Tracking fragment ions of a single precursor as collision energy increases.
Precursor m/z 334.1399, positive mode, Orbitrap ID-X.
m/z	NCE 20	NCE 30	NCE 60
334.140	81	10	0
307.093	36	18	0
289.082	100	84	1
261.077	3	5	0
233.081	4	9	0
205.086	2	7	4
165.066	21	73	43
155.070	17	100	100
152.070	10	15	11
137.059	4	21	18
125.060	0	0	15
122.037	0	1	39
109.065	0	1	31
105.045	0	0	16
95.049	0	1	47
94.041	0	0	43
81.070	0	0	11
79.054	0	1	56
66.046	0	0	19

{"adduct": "[M+H]+", "fragments": "289.082 C14H13N2O5+, 137.059 C8H9O2+, 125.060 C7H9O2+, 122.037 C7H6O2+, 109.065 C7H9O+, 95.049 C6H7O+, 94.041 C6H6O+, 81.070 C6H9+", "formula": "C16H19N3O5", "name": "1-(3,4-DIMETHOXYPHENYL)-N-ETHYL-6-METHOXY-4-OXO-1,4-DIHYDROPYRIDAZINE-3-CARBOXAMIDE", "smiles": "CCNC(=O)c1nn(-c2ccc(OC)c(OC)c2)c(OC)cc1=O"}
